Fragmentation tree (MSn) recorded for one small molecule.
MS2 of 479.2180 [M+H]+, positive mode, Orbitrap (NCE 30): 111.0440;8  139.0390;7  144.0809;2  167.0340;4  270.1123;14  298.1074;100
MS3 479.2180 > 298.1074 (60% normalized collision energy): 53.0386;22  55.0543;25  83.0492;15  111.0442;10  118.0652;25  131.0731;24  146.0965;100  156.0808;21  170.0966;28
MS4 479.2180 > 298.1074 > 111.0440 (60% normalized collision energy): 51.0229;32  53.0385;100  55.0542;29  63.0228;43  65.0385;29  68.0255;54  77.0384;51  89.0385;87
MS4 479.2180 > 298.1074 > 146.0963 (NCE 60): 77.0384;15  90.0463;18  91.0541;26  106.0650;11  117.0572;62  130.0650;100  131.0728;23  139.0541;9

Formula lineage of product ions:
C27H31N2O6+ -(C10H15NO2)-> C17H16NO4+ -(C11H9NO2)-> C6H7O2+
C27H31N2O6+ -(C10H15NO2)-> C17H16NO4+ -(C7H4O4)-> C10H12N+
- Molecular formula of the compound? C27H30N2O6
- Elucidated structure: COc1ccc(CCNC(=O)COc2coc(CN3c4ccccc4CC3C)cc2=O)cc1OC
